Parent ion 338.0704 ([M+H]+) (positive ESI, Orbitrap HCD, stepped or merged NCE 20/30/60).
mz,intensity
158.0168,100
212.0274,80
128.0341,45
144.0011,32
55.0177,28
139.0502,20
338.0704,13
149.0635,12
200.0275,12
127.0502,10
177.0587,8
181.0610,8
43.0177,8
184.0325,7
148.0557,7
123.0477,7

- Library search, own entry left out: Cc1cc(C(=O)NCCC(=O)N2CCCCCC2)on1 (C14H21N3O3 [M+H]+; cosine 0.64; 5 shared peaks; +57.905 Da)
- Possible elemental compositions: C15H13ClFN3O3 (+0.5 ppm), C12H14ClF2N3O4 (-2.9 ppm), C13H12FN5O3S (-4.0 ppm), C17H12N3O3P (+4.4 ppm); 45 CHNOPSFCl formulas within 5 ppm
- What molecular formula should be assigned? C15H13ClFN3O3
- Determine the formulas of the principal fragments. 212.0274 C10H8ClFNO+; 158.0168 C7H6ClFN+; 144.0011 C6H4ClFN+
- Candidate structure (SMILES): Cc1cc(C(=O)N2CC(C(=O)Nc3ccc(F)c(Cl)c3)C2)no1
